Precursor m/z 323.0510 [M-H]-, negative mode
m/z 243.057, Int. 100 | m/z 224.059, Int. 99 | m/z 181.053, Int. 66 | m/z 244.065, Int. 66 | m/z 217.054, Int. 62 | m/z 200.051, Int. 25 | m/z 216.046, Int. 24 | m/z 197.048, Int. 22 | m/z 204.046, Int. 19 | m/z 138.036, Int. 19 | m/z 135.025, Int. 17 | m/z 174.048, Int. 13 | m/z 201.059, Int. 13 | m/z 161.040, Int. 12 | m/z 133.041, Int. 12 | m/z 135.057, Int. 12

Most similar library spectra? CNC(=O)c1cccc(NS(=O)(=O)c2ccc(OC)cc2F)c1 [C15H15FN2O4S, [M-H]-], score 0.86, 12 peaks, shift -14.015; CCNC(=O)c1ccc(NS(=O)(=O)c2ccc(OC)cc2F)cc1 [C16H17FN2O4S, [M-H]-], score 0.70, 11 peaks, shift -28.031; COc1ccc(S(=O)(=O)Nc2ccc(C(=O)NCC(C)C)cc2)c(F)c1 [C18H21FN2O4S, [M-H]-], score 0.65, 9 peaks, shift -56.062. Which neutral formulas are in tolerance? C14H13FN2O4S (+0.8 ppm), C11H18Cl2N4OS (+1.4 ppm), C15H14F2N2S2 (+5.0 ppm), C12H13ClN6OS (+7.0 ppm); 93 CHNOPSFCl formulas within 10 ppm. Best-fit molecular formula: C14H13FN2O4S. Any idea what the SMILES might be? COc1ccc(S(=O)(=O)Nc2cccc(C(N)=O)c2)c(F)c1. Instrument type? Bruker timsTOF Pro 2. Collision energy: 40 eV. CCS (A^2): 171.7.
